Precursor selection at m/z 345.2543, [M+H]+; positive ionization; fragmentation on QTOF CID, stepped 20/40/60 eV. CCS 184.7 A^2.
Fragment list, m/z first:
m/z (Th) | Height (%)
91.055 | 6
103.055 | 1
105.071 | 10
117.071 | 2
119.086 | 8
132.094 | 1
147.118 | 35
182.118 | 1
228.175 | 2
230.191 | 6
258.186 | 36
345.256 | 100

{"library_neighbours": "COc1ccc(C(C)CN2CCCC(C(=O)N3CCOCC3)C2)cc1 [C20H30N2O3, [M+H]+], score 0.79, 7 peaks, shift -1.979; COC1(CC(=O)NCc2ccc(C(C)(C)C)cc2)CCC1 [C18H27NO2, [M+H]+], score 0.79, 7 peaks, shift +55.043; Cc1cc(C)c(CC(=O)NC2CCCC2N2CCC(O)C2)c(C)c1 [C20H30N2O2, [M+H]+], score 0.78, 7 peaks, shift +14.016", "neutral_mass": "344.2464", "candidate_formulas": "C21H32N2O2 (+1.9 ppm), C14H29FN8O (+6.4 ppm), C19H31F3N2 (+9.0 ppm); 15 CHNOPSFCl formulas within 10 ppm", "formula": "C21H32N2O2", "fragments": "258.186 C17H24NO+, 230.191 C16H24N+, 147.118 C11H15+, 119.086 C9H11+, 105.071 C8H9+", "diagnostic_ions": "91.055 = benzyl/tropylium", "smiles": "CC(C)c1ccc(CCN2CCC(C(=O)N3CCOCC3)CC2)cc1", "name": "4-(1-{2-[4-(propan-2-yl)phenyl]ethyl}piperidine-4-carbonyl)morpholine"}
